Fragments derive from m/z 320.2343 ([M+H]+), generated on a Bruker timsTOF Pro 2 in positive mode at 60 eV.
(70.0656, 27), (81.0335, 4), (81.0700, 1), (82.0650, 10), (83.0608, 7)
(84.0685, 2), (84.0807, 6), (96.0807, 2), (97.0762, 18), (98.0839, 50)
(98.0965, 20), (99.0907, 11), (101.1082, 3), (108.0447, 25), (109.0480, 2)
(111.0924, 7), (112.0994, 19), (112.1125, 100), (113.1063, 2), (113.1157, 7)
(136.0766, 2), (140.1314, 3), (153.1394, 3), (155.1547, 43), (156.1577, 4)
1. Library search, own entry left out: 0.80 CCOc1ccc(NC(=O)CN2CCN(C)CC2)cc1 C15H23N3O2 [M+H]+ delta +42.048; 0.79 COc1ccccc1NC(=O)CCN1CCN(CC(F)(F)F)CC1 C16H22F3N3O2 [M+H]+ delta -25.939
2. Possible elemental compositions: C18H29N3O2 (+3.3 ppm), C13H30ClN7 (+6.0 ppm), C13H27F2N7 (-8.1 ppm), C23H29N (-9.3 ppm); 10 CHNOPSFCl formulas within 10 ppm
3. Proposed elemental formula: C18H29N3O2
4. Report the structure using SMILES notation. CCOc1ccc(NC(=O)C(C(C)C)N2CCN(C)CC2)cc1
